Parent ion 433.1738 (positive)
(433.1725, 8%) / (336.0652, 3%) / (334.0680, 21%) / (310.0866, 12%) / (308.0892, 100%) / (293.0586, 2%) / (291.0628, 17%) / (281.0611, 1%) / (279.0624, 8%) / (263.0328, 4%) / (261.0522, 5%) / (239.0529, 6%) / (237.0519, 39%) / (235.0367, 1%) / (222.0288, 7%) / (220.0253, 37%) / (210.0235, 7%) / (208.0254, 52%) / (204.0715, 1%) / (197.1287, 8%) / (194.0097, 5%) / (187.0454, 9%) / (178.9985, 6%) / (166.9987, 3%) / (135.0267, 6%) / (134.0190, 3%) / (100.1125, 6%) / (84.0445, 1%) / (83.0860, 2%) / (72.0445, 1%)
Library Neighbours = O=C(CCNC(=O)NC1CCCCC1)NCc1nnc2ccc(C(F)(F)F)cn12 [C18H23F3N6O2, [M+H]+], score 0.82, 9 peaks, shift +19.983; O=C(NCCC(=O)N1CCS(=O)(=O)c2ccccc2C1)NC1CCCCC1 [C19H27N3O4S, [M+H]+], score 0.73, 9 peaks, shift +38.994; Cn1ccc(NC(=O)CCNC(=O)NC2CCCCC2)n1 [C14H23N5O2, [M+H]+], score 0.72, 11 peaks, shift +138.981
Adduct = [M+H]+
Candidate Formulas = C21H28N4O2S2 (+2.7 ppm), C14H29FN4O8S (-5.8 ppm), C32H20N2 (+9.0 ppm); 191 CHNOPSFCl formulas within 10 ppm
Formula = C21H28N4O2S2
Smiles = N1(C(=O)CCNC(=O)NC2CCCCC2)CCc2sc(-c3csc(C)n3)cc2C1
Name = 1-cyclohexyl-3-{3-[2-(2-methyl-1,3-thiazol-4-yl)-4H,5H,6H,7H-thieno[3,2-c]pyridin-5-yl]-3-oxopropyl}urea
Instrument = Bruker timsTOF Pro 2
Collision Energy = 20/40/60 eV combined
Ccs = 211.1
